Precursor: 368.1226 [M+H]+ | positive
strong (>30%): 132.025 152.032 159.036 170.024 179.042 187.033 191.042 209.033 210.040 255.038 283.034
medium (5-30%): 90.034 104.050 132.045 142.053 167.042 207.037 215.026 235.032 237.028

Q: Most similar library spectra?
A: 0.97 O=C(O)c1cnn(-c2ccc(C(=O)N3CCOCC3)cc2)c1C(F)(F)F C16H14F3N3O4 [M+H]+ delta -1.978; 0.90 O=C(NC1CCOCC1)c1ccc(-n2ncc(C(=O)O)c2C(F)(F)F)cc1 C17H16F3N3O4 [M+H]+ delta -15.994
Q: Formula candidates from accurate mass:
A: C19H20ClF2NO2 (+0.7 ppm), C17H16F3N3O3 (+2.6 ppm), C10H24F2N3O5PS (+3.0 ppm), C13H23FN3O4PS (+6.1 ppm); 105 CHNOPSFCl formulas within 10 ppm
Q: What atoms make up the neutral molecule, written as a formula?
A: C17H16F3N3O3
Q: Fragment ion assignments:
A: 283.034 C12H6F3N2O3+; 255.038 C11H6F3N2O2+; 210.040 C10H5F3N2+; 209.033 C10H4F3N2+; 191.042 C10H5F2N2+; 167.042 C5H6F3N2O+; 159.036 C6H5F2N2O+; 90.034 C6H4N+
Q: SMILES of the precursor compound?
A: CCOC(=O)c1cnn(-c2ccc(C(=O)NC3CC3)cc2)c1C(F)(F)F
Q: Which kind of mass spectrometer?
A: Bruker timsTOF Pro 2
Q: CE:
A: 60 eV
Q: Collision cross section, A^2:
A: 190.0
